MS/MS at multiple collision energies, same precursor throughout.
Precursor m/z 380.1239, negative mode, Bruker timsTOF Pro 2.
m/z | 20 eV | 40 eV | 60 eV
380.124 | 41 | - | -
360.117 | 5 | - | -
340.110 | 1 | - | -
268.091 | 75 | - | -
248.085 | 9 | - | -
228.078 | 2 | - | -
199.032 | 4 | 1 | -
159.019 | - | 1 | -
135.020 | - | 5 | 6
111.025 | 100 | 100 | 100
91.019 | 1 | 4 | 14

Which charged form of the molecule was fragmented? [M-H]-. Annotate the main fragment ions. 268.091 C12H12F2N3O2-; 111.025 C6H4FO-; 91.019 C6H3O-. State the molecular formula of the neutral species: C18H18F3N3O3. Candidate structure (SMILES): c1(F)cccc(OC2CCN(C(=O)Nc3cccnc3OCC(F)F)C2)c1. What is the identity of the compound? N-[2-(2,2-difluoroethoxy)pyridin-3-yl]-3-(3-fluorophenoxy)pyrrolidine-1-carboxamide.
